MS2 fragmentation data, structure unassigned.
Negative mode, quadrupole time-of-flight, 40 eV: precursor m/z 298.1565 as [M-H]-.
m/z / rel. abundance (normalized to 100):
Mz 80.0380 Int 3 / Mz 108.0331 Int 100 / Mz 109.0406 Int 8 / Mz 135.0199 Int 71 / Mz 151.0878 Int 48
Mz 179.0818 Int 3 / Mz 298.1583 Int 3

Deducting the [M-H]- adduct from the precursor gives 298.1565 + 1.0073 = 299.1638 Da.
Elemental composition C17H21N3O2 (+1.3 ppm, RDBE 9), picked from 23 formulas within 10 ppm.
Major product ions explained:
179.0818 C9H11N2O2-, loss of C8H9N
151.0878 C8H11N2O-, loss of C9H9NO
135.0199 C6H3N2O2-, loss of C11H17N
109.0406 C5H5N2O-, loss of C12H15NO
108.0331 C5H4N2O-, loss of C12H16NO
With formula C17H21N3O2, the structure that explains the spectrum is CCCOc1cncc(NC(=O)C(C)(N)c2ccccc2)c1.
Closely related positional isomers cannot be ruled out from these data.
